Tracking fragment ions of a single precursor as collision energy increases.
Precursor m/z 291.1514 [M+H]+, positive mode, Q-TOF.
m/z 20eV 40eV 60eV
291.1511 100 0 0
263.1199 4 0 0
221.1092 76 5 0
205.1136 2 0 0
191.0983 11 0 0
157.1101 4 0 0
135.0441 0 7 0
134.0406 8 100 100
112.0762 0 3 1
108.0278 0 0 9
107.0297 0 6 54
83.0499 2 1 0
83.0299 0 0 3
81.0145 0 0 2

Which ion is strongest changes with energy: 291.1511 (C16H20FN2O2+) at the low end, 134.0406 (C8H5FN+) at the high end.
FORMULA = C16H19FN2O2
SMILES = CC1CN(Cc2ccc(C#N)cc2F)CC2(CCOC2)O1
NAME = 3-fluoro-4-({7-methyl-2,6-dioxa-9-azaspiro[4.5]decan-9-yl}methyl)benzonitrile
